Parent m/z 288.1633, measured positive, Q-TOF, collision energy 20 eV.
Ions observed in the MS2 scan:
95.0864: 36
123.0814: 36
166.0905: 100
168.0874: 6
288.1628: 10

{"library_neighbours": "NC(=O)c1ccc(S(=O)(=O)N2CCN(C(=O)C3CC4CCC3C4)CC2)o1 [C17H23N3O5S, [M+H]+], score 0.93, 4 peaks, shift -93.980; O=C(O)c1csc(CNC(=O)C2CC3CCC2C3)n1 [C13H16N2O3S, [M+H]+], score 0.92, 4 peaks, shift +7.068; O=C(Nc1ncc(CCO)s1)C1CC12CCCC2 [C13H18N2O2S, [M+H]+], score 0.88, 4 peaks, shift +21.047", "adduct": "[M+H]+", "formula": "C14H25NO3S", "precursor_ion": "C14H26NO3S+", "fragments": "166.0905 C6H16NO2S+; 123.0814 C8H11O+; 95.0864 C7H11+", "smiles": "CCS(=O)(=O)CC(C)N(C)C(=O)C1CC2CCC1C2"}
